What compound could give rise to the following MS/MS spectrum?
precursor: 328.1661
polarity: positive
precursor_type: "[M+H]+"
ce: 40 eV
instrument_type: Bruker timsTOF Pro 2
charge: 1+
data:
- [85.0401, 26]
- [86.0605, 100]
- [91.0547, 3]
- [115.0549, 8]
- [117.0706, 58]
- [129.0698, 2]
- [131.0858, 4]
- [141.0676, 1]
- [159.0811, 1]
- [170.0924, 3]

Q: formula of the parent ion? C18H22N3O3+
Base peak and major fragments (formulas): 131.0858 C10H11+; 117.0706 C9H9+; 115.0549 C9H7+; 86.0605 C4H8NO+; 85.0401 C3H5N2O+
Indicative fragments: 91.0547 = benzyl/tropylium
MolecularFormula: C18H21N3O3
How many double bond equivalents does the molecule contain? 10
functional_groups: amide; benzene ring; morpholine
Top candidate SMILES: Cc1nnc(C2COCCN2C(=O)CCC=Cc2ccccc2)o1
